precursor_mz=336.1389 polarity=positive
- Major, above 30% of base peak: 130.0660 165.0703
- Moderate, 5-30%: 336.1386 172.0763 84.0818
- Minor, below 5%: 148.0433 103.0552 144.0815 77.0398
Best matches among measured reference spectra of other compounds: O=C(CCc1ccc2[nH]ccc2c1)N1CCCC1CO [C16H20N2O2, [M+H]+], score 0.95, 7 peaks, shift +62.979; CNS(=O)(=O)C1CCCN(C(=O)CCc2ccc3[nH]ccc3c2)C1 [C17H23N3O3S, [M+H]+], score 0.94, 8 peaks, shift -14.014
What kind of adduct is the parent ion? [M+H]+
Empirical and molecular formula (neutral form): C16H21N3O3S
Fragment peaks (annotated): 172.0763 C11H10NO+; 148.0433 C5H10NO2S+; 130.0660 C9H8N+; 84.0818 C5H10N+
Substructures: amide, sulfonamide, benzene ring, indole, piperidine
Q: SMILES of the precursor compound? C(=O)(CCc1ccc2[nH]ccc2c1)N1CCCC(S(N)(=O)=O)C1
Give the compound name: 1-[3-(1H-indol-5-yl)propanoyl]piperidine-3-sulfonamide
Which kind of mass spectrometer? Bruker timsTOF Pro 2
Collision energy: stepped 20/40/60 eV
CCS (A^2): 175.4
